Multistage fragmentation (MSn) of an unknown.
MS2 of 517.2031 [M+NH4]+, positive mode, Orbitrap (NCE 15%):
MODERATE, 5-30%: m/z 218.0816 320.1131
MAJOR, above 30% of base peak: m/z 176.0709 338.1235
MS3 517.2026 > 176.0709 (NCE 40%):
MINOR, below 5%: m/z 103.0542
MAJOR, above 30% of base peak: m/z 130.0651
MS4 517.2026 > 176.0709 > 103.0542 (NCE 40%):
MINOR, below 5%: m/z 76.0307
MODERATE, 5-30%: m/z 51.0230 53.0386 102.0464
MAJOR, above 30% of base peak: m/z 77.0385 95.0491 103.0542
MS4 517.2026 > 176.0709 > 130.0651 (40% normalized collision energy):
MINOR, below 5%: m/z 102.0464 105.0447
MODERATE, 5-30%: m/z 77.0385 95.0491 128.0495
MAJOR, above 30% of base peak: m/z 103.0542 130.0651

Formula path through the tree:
C22H33N2O12+ -(C12H23NO10)-> C10H10NO2+ -(CH2O2)-> C9H8N+
Formula: C22H29NO12
Name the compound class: 1-pyranosylindoles
Which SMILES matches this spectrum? O=C(O)Cc1cn(C2OC(CO)C(O)C(O)C2OC2OC(CO)C(O)C(O)C2O)c2ccccc12
